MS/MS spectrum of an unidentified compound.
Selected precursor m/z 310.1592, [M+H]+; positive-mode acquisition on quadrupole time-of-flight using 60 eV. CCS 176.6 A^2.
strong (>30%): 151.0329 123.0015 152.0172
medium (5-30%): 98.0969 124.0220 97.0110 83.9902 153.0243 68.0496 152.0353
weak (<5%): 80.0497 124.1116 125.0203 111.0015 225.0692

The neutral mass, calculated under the [M+H]+ assumption, is 310.1592 - 1.0073 = 309.1519 Da.
Got 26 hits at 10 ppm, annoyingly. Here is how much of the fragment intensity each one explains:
C15H23N3O2S +2.7 ppm, 91%
C14H25ClFNO3 +4.0 ppm, 62%
C10H24ClN7S +5.4 ppm, 33%
C8H20FN9OS +7.7 ppm, 32%
Flag: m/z 152.0172 has no C14H25ClFNO3-derived formula; C15H23N3O2S gives C7H6NOS+.
Result: C15H23N3O2S explains the most MS/MS signal at +2.7 ppm, RDBE 6.
Can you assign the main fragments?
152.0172 C7H6NOS+, loss of C8H18N2O
151.0329 C7H7N2S+, loss of C8H17NO2
124.0220 C6H6NS+, loss of C9H18N2O2
123.0015 C5H3N2S+, loss of C10H21NO2
98.0969 C6H12N+, loss of C9H12N2O2S
Observed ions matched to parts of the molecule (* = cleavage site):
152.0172 *C(=O)c1csc(C2CC2)n1
124.0220 *c1csc(C2CC2)n1
98.0969 *CN1CCCCC1
We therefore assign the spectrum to O=C(NC(CO)CN1CCCCC1)c1csc(C2CC2)n1, a compound of formula C15H23N3O2S.
